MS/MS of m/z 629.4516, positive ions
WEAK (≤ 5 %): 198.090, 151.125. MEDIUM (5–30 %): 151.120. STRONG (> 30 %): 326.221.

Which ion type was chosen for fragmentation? [2M+Na]+
Monoisotopic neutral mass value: 303.2311
What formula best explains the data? C18H29N3O
IHD? 6
Write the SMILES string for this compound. Cc1cc(C)c(CNC(=O)N2CCC(CN(C)C)C2)c(C)c1
Instrument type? Bruker timsTOF Pro 2
Energy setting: stepped 20/40/60 eV
Collision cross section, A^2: 252.4
